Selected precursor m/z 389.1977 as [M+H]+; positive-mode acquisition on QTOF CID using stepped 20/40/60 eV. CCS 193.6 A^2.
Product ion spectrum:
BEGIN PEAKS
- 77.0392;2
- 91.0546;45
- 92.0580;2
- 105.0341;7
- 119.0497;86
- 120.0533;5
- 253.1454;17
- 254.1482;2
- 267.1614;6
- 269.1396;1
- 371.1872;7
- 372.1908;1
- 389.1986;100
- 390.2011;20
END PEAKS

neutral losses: H2O (water) to 371.1872
formula: C23H24N4O2
smiles: Cc1ccccc1C(=O)N1CCCC(c2n[nH]cc2NC(=O)c2ccccc2)C1
